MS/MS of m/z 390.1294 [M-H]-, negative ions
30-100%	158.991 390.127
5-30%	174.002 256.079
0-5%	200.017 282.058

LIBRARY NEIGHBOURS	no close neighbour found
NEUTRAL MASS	391.1366
FORMULA	C19H22FN3O3S
PRECURSOR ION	C19H21FN3O3S-
RDBE	10
SMILES	O=C(CC1CCCCN1S(=O)(=O)c1ccc(F)cc1)NCc1cccnc1
INSTRUMENT	Orbitrap ID-X
COLLISION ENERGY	NCE 20
